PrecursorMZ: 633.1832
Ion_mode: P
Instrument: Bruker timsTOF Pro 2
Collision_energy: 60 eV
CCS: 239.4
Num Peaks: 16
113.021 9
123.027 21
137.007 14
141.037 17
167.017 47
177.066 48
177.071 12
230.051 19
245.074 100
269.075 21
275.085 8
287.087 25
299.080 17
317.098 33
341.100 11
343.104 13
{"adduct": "[2M+H]+", "formula": "C16H16N2O3S", "fragments": "245.074 C13H13N2OS+, 177.066 C9H9N2O2+, 167.017 C8H7O2S+", "smiles": "CC(=O)Nc1cccc(NC(=O)c2cc3c(s2)CCOC3)c1"}
